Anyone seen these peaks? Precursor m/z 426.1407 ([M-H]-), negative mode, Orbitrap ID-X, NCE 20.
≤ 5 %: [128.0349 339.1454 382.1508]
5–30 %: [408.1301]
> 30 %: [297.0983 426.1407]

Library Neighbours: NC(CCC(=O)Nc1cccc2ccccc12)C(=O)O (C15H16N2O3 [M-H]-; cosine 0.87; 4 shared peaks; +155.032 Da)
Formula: C20H21N5O6
Fragments: 408.1301 C20H18N5O5-; 382.1508 C19H20N5O4-; 128.0349 C5H6NO3-
Class: Amino acids, peptides, and analogues
Groups: carboxylic acid, amide, benzene ring, pyrimidine
Smiles: Nc1nc(=O)c2c(CCc3ccc(C(=O)NC(CCC(=O)O)C(=O)O)cc3)c[nH]c2[nH]1
